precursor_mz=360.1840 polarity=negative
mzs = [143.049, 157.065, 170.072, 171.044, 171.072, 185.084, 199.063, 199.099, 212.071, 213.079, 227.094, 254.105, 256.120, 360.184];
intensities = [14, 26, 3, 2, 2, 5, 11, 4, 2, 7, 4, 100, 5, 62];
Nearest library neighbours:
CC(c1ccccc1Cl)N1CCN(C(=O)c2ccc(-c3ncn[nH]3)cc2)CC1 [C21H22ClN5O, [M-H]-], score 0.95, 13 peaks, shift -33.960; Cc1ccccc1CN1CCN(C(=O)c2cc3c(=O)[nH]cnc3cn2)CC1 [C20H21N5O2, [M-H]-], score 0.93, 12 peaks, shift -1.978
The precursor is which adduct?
[M-H]-
Which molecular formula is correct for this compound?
C21H23N5O
Q: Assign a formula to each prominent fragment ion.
256.120 C13H14N5O-, 254.105 C13H12N5O-, 227.094 C12H11N4O-, 213.079 C11H9N4O-, 199.063 C10H7N4O-, 185.084 C10H9N4-, 157.065 C11H9O-, 143.049 C10H7O-
Compound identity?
1-[(2-methylphenyl)methyl]-4-[4-(1H-1,2,4-triazol-5-yl)benzoyl]piperazine
Structure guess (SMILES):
Cc1ccccc1CN1CCN(C(=O)c2ccc(-c3ncn[nH]3)cc2)CC1
Which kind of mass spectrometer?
Bruker timsTOF Pro 2
CE:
40 eV
CCS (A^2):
204.3
